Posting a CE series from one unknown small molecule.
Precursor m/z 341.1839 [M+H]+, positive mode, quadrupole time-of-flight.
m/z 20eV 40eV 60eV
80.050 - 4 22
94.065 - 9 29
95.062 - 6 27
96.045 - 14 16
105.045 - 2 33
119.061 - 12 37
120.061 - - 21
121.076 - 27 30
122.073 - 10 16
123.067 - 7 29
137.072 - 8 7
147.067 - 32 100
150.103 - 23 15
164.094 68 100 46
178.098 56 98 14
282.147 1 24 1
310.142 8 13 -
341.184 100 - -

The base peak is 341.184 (C16H21N8O+) when the collision energy is low and 147.067 (C7H7N4+) when it is high.
Q: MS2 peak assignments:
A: 310.142 C15H16N7O+; 282.147 C14H16N7+; 178.098 C9H12N3O+; 164.094 C7H10N5+; 150.103 C8H12N3+; 147.067 C7H7N4+; 122.073 C6H8N3+; 121.076 C7H9N2+
Q: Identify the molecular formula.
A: C16H20N8O
Q: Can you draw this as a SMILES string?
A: Cc1nc(NC2CC(=O)N(C)C2c2ccnn2C)c2cnn(C)c2n1
